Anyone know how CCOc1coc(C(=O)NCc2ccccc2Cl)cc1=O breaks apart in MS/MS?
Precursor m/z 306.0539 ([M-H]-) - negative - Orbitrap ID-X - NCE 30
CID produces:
82.0054 / 0.08
110.0003 / 0.47
111.0444 / 0.02 [C6H7O2-]
139.0392 / 1.00 [C7H7O3-]
157.0496 / 0.02
166.0055 / 0.02 [C8H5ClNO-]
183.0290 / 0.04
